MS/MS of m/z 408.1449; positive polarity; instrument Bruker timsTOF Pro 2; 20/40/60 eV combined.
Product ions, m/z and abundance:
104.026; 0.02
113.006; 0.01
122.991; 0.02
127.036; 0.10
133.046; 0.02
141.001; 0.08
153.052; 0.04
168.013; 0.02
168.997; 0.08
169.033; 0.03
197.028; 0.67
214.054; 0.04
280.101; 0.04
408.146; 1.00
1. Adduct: [M+H]+
2. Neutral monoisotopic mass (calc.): 407.1367
3. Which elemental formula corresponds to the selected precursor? C21H24F2NO3S+
4. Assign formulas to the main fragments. 214.054 C9H12NO3S+, 197.028 C9H9O3S+, 168.997 C7H5O3S+, 153.052 C9H7F2+, 127.036 C7H5F2+
5. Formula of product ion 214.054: C9H12NO3S+
6. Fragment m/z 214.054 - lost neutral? C12H12F2
7. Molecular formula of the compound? C21H23F2NO3S
8. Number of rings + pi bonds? 10
9. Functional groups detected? amide, benzene ring, piperidine, aryl fluoride
10. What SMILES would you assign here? CCS(=O)(=O)c1cccc(C(=O)N2CCCCC2Cc2cc(F)ccc2F)c1
